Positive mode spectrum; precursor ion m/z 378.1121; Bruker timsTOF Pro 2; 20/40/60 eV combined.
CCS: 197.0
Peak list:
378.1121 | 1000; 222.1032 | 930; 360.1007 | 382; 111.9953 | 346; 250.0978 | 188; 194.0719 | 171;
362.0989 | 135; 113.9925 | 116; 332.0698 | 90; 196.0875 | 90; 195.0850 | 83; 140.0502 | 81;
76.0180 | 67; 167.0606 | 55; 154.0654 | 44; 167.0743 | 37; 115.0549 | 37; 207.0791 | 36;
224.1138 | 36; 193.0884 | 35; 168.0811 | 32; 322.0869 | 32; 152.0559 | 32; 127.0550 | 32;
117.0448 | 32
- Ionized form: [M+H]+
- Formula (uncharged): C20H16ClN5O
- Which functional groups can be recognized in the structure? amide, benzene ring, pyridine, pyrazole, aryl chloride
- Which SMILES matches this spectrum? c1cccc(-c2cc(C(=O)Nc3ccc(Cl)cn3)c3cnn(CC)c3n2)c1
- Name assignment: N-(5-chloropyridin-2-yl)-1-ethyl-6-phenyl-1H-pyrazolo[3,4-b]pyridine-4-carboxamide
